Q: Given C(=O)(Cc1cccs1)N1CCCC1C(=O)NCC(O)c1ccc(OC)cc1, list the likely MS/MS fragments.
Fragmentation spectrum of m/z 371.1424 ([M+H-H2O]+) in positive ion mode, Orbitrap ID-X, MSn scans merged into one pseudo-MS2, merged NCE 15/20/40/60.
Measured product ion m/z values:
strong (>30%): 70.065 [C4H8N+] 97.011 [C5H5S+] 194.063 [C10H12NOS+] 222.058 [C11H12NO2S+]
weak (<5%): 53.039 [C4H5+]
